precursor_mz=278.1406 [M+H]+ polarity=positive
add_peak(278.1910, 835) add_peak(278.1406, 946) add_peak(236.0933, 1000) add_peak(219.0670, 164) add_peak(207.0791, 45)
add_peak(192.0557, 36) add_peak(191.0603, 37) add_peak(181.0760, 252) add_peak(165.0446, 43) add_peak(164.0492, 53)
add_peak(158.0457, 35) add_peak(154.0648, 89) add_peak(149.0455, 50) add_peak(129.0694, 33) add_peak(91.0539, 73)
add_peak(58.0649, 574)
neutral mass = 277.1327
formula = C16H15N5
smiles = CC(C)n1nc(C#Cc2ccccc2)c2c(N)ncnc21
instrument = Orbitrap ID-X
collision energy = stepped or merged NCE 20/45/60
